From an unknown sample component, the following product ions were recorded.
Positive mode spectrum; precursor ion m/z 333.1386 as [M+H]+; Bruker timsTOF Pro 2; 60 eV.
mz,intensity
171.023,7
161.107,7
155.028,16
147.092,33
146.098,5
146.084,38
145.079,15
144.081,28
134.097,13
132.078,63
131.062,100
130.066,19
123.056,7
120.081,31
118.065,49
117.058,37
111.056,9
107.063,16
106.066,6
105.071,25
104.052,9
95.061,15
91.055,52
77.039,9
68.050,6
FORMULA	C16H20N4O2S
SMILES	c12ccccc1CN(S(=O)(=O)c1cnc3n1CCC3)CCN2C
